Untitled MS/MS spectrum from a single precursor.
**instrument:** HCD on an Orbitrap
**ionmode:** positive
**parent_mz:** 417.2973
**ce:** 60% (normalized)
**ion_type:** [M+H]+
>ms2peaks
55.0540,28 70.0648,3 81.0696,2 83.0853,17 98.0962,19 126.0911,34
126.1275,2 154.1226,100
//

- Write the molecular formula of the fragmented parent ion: C22H37N6O2+
- For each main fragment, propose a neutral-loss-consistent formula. 154.1226 C9H16NO+; 126.0911 C7H12NO+; 55.0540 C4H7+
- Fragment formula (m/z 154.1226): C9H16NO+
- Elemental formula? C22H36N6O2
- Predicted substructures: amide; piperidine
- SMILES: NC(=O)C1CCN(c2nnc(C3CCCC3)n2CCC(=O)N2CCCCCC2)CC1
